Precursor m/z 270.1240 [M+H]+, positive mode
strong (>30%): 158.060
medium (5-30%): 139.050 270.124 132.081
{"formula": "C15H15N3O2", "fragments": "158.060 C10H8NO+, 139.050 C6H7N2O2+, 132.081 C9H10N+", "smiles": "Cc1ccc2[nH]c(C(=O)NCc3cc(C)on3)cc2c1", "instrument": "Orbitrap ID-X", "collision_energy": "NCE 15"}
